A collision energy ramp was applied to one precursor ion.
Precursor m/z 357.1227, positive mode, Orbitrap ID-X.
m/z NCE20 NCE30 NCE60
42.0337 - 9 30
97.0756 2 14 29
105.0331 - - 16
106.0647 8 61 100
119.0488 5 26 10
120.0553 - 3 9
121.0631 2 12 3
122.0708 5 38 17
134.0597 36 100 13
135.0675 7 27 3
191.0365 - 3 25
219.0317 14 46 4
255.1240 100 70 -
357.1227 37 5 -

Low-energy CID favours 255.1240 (C14H15N4O+), whereas high-energy CID favours 106.0647 (C7H8N+).
- Adduct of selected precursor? [M+H]+
- Determine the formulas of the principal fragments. 255.1240 C14H15N4O+; 219.0317 C11H8ClN2O+; 191.0365 C10H8ClN2+; 134.0597 C8H8NO+; 122.0708 C6H8N3+; 121.0631 C6H7N3+; 119.0488 C8H7O+; 106.0647 C7H8N+
- Formula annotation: C17H17ClN6O
- In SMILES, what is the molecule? Cc1nn(C)cc1C=NNC(=O)c1ccc(Cn2cc(Cl)cn2)cc1
